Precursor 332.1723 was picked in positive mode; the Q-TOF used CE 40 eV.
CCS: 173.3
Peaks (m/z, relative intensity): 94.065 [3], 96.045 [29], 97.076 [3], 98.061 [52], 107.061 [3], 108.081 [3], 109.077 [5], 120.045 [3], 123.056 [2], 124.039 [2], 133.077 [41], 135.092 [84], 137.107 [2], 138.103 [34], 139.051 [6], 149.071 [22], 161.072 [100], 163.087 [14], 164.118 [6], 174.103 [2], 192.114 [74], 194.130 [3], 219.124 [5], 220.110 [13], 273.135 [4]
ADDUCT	[M+H]+
FORMULA	C16H21N5O3
GROUPS	amide; lactam; pyrazole
SMILES	Cc1cc(CNC(=O)C2CC(=O)N(C)C2c2cnn(C)c2C)on1
